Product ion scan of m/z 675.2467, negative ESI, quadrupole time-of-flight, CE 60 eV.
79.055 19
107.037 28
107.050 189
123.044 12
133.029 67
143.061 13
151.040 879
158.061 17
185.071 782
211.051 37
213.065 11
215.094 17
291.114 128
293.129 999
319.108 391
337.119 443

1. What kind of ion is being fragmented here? [2M-H]-
2. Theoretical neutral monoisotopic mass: 338.1267
3. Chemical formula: C19H18N2O4
4. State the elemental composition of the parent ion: C38H35N4O8-
5. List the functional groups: carboxylic acid; amide; benzene ring; pyridine
6. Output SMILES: O=C(O)C1CC=CCC1C(=O)Nc1ccc(Oc2ccncc2)cc1
7. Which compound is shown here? 6-{[4-(pyridin-4-yloxy)phenyl]carbamoyl}cyclohex-3-ene-1-carboxylic acid
